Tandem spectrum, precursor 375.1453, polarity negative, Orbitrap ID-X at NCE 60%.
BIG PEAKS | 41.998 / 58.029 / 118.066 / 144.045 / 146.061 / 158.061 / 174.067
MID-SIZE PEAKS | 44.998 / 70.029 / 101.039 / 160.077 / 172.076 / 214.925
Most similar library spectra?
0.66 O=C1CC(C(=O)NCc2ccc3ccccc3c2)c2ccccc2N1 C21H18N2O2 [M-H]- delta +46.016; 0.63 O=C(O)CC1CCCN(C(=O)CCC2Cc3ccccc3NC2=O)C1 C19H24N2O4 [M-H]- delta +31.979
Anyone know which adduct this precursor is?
[M-H]-
Write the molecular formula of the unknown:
C21H20N4O3
Connectivity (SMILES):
O=C(CCC1Cc2ccccc2NC1=O)Nc1c(-c2ccccc2)[nH][nH]c1=O
